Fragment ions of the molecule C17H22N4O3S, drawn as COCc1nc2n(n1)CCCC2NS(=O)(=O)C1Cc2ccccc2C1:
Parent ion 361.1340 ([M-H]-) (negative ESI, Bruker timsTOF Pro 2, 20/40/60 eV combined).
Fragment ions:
63.9633 3
64.9710 5
80.0259 7
112.0522 60
139.0625 4
181.1092 6
245.0718 100
361.1359 9
Collision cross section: 186.2
